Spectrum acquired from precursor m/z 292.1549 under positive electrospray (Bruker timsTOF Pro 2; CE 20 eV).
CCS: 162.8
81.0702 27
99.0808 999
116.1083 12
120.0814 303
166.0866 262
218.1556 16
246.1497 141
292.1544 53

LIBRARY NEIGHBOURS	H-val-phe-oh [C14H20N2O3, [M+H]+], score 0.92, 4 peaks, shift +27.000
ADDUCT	[M+H]+
NEUTRAL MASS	291.1471
CANDIDATE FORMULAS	C16H21NO4 (+1.9 ppm), C9H18F5N5 (-2.1 ppm), C11H22ClN5O2 (+4.9 ppm), C10H22N5O3P (+5.5 ppm), C13H25NO4S (-9.6 ppm); 17 CHNOPSFCl formulas within 10 ppm
FORMULA	C16H21NO4
DIAGNOSTIC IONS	120.0814 = phenylalanine immonium
SMILES	c1ccc(CC(NC(=O)C2OC(C)CC2C)C(=O)O)cc1
